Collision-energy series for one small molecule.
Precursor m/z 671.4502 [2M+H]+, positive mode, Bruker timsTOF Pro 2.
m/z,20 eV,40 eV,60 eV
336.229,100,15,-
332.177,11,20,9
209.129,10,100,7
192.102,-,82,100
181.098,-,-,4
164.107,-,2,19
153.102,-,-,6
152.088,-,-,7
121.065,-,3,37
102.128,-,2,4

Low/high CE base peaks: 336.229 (C18H30N3O3+) / 192.102 (C11H14NO2+).
- Top-ranked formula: C18H29N3O3
- What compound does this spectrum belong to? N,N-dimethyl-2-[3-({[(2-methylpentan-3-yl)carbamoyl]amino}methyl)phenoxy]acetamide
- SMILES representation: CC(C)C(CC)NC(=O)NCc1cccc(OCC(=O)N(C)C)c1
